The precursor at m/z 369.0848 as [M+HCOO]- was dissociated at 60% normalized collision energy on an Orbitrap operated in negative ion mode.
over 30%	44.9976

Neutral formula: C11H15F3N4O2S
Write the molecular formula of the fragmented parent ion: C12H16F3N4O4S-
What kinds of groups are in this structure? sulfonamide; pyrrolidine; pyrimidine; trifluoromethyl
Molecular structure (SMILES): CN(C1CCN(c2cc(C(F)(F)F)ncn2)C1)S(C)(=O)=O
